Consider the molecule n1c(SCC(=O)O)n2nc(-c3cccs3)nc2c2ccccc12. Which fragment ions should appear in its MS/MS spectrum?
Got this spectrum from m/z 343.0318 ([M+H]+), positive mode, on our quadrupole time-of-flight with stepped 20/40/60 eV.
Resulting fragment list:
big peaks, >30%	125.017 269.049 343.032 [C15H11N4O2S2+]
mid-size peaks, 5-30%	98.006 110.006 117.045 144.056 145.041 161.017 253.055 [C13H9N4S+] 283.011 [C13H7N4S2+] 285.024 [C13H9N4S2+] 299.042 [C14H11N4S2+]
small peaks, <5%	104.049 129.045 160.009 284.017
CCS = 176.8
